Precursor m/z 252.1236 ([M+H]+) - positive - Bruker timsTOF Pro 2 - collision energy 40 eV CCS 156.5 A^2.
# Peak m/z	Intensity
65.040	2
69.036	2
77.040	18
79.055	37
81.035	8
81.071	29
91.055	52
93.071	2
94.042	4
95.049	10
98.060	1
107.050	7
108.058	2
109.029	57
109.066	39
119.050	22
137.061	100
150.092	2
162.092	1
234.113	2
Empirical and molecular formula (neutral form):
C13H17NO4
What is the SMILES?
CC(C)c1ccoc1C(=O)NC1CC(C(=O)O)C1
